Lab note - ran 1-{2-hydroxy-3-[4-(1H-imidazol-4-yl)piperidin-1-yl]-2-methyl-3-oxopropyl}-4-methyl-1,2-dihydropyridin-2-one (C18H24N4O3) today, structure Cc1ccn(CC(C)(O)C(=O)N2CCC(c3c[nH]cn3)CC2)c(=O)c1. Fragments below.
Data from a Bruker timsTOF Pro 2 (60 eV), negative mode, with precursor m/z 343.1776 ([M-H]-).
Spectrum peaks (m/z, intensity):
150.1024 (100) [C8H12N3-]  93.0452 (38) [C5H5N2-]  106.0538 (38) [C6H6N2-]  121.0772 (26) [C7H9N2-]  108.0451 (23) [C6H6NO-]  148.0871 (22) [C8H10N3-]  108.0524 (8)  108.0423 (6)  122.0590 (5)  92.0501 (3) [C6H6N-]
